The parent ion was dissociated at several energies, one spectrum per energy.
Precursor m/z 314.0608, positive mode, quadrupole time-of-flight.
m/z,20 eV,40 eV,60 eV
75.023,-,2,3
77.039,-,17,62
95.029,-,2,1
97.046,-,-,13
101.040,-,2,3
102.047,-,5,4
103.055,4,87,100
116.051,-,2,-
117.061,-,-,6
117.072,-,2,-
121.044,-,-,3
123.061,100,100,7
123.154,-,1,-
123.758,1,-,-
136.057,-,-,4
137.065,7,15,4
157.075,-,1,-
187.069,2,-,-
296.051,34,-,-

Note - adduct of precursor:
[M+H]+
Interpreted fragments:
296.051 C12H11FN3O3S+, 123.061 C8H8F+, 97.046 C6H6F+
Composition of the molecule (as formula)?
C12H12FN3O4S
Which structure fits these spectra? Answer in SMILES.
O=C(O)c1cn[nH]c1S(=O)(=O)NCCc1ccccc1F
